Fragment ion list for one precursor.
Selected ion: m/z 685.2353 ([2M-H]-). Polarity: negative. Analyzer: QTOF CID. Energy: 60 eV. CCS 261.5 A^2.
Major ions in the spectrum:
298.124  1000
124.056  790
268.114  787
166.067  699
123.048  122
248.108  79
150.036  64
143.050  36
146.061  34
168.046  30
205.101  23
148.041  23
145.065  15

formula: C19H18FNO4
smiles: O=C(O)Cc1ccc(NC(=O)CC2OCCc3ccccc32)cc1F
